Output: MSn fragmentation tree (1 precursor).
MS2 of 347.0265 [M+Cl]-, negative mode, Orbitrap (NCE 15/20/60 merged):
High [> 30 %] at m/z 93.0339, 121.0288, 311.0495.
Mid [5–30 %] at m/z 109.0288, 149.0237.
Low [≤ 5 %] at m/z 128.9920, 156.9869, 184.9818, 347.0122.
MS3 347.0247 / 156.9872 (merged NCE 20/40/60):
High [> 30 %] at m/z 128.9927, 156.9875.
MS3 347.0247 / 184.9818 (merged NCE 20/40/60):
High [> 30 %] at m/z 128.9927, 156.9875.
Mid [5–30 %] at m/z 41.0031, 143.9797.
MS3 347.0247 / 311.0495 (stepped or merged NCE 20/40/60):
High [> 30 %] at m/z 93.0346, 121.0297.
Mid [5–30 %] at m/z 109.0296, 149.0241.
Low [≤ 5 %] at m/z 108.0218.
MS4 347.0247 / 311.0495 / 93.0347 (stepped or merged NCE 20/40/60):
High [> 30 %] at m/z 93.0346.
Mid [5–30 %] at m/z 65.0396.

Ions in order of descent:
C16H12ClN2O3S-, minus C8H11ClO3 gives C8HN2S-
C16H12ClN2O3S-, minus C7H11ClO2 gives C9HN2OS-
C16H12ClN2O3S-, minus ClH gives C16H11N2O3S-, minus C10H6N2O2S gives C6H5O-
{"formula": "C16H12N2O3S", "smiles": "O=C(Nc1ccc2ncsc2c1)C1COc2ccccc2O1"}
